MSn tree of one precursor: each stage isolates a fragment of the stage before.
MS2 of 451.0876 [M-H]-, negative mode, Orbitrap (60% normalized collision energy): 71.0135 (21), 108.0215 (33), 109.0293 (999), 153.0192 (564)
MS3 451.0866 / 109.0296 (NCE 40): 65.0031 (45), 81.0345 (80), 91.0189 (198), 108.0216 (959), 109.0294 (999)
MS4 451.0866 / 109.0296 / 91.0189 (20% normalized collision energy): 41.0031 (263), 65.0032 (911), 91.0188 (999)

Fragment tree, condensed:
C20H19O12-, minus C14H14O10 gives C6H5O2-, minus H2O gives C6H3O-
Based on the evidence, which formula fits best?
C20H20O12
Please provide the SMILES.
O=C(OCC1OC(OC(=O)c2ccc(O)c(O)c2)C(O)C(O)C1O)c1ccc(O)c(O)c1
